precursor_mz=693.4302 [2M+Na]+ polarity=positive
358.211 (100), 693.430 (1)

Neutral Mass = 335.2209
Formula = C18H29N3O3
Instrument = Bruker timsTOF Pro 2
Collision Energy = 20 eV
Ccs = 254.9
